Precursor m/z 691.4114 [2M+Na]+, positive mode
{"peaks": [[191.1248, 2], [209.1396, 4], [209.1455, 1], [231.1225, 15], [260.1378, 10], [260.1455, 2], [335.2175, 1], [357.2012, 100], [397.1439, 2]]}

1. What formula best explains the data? C16H26N6O2
2. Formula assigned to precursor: C32H52N12NaO4+
3. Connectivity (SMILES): CC(C)Cc1noc(CN2CCCC(O)(Cc3nncn3C)C2)n1
4. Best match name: 3-[(4-methyl-4H-1,2,4-triazol-3-yl)methyl]-1-{[3-(2-methylpropyl)-1,2,4-oxadiazol-5-yl]methyl}piperidin-3-ol
5. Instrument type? Bruker timsTOF Pro 2
6. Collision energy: stepped 20/40/60 eV
7. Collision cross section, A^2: 251.3
